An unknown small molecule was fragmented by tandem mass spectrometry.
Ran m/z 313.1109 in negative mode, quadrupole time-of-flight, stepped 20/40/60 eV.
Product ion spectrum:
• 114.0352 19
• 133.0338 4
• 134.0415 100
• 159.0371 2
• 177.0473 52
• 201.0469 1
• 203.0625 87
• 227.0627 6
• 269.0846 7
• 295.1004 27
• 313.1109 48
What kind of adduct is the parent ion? [M-H]-. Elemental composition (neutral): C16H15FN4O2. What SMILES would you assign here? O=C(NC1CC(O)C1n1cccn1)c1cc2c(F)cccc2[nH]1.
